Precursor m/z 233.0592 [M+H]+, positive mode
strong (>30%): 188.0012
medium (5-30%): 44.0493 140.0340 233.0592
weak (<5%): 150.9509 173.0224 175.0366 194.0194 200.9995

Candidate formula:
C8H12N2O4S
What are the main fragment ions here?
188.0012 C6H6NO4S+, 44.0493 C2H6N+
Any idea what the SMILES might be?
CN(C)S(=O)(=O)c1cc(C(=O)O)n(C)c1
Which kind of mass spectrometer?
Orbitrap ID-X
Which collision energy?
NCE 20
